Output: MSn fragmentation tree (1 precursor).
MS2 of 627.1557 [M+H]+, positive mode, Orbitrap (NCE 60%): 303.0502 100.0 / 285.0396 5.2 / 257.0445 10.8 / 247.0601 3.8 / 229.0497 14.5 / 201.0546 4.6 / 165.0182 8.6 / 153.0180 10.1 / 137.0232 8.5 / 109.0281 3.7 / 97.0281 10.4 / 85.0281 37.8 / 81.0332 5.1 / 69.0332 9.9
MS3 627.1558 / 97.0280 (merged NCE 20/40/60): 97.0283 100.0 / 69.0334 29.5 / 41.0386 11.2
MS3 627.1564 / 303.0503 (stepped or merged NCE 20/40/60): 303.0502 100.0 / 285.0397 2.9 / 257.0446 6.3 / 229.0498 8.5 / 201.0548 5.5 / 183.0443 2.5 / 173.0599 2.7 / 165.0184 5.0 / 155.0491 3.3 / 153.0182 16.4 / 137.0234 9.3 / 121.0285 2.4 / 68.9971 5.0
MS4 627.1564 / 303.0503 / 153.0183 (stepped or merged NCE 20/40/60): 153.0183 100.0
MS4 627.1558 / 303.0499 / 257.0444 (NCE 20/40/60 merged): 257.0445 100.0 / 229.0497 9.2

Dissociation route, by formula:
C27H31O17+, minus C22H26O15 gives C5H5O2+
C27H31O17+, minus C12H20O10 gives C15H11O7+, minus C8H6O3 gives C7H5O4+
C27H31O17+, minus C12H20O10 gives C15H11O7+, minus CH2O2 gives C14H9O5+
1. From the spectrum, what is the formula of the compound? C27H30O17
2. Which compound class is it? Phenylpropanoids and polyketides > Flavonoids > Flavonoid glycosides
3. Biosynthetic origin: Shikimates and Phenylpropanoids > Flavonoids
4. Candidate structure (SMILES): O=c1c(OC2OC(CO)C(OC3OC(CO)C(O)C(O)C3O)C(O)C2O)c(-c2ccc(O)c(O)c2)oc2cc(O)cc(O)c12
5. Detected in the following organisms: Prunus persica, Prunus dulcis, Prunus avium
